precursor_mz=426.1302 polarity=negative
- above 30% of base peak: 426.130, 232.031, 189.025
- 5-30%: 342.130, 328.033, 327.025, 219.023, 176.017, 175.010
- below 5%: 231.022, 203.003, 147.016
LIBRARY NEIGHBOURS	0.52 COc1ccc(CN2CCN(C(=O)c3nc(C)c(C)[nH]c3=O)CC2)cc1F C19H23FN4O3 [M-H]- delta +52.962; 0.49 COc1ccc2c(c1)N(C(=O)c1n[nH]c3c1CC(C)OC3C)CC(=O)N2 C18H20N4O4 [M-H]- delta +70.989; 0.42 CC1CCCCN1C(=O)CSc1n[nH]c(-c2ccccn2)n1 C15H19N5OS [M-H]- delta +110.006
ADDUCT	[M-H]-
CANDIDATE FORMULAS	C16H27ClF5NO2S (+0.8 ppm), C22H25N3O2S2 (-3.1 ppm), C19H26NO8P (-5.0 ppm), C10H27ClFN7O6S (-9.7 ppm); 195 CHNOPSFCl formulas within 10 ppm
FORMULA	C22H25N3O2S2
SMILES	C1CC(C)CCN1C(CNC(=O)c1ccc(-c2cccs2)[nH]c1=O)c1cccs1
INSTRUMENT	Bruker timsTOF Pro 2
COLLISION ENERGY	40 eV
CCS	209.3
